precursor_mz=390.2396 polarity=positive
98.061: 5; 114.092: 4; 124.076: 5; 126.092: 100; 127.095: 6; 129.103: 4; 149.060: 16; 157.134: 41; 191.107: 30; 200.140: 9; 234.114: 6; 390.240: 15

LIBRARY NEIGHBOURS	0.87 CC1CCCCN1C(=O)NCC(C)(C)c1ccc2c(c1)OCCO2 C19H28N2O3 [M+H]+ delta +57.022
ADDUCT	[M+H]+
NEUTRAL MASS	389.2315
FORMULA	C21H31N3O4
FRAGMENTS	234.114 C13H16NO3+, 200.140 C9H18N3O2+, 191.107 C12H15O2+, 157.134 C8H17N2O+, 149.060 C9H9O2+, 126.092 C7H12NO+, 124.076 C7H10NO+, 98.061 C5H8NO+
SMILES	C1COc2ccc(C(C)(C)CNC(=O)N(C)C3CCN4CCOC3C4)cc2O1
INSTRUMENT	Bruker timsTOF Pro 2
COLLISION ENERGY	40 eV
CCS	202.3
